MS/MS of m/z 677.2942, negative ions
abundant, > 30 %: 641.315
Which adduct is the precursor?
[M+Cl]-
Calc. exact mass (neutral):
642.3251
From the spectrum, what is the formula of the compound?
C32H50O13
What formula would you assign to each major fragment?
641.315 C32H49O13-
Neutral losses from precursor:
ClH (hydrogen chloride) to 641.315
What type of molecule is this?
Lipids and lipid-like molecules > Prenol lipids > Terpene glycosides
Top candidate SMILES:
OCC1OC(OC2C(OC34CCC5C(CCC6C(C)(C(=O)O)CCCC56C)(CC3=C)C4)OC(CO)C(O)C2O)C(O)C(O)C1O
Name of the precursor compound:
Steviolbioside
Instrument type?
Orbitrap ID-X
Energy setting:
20% (normalized)
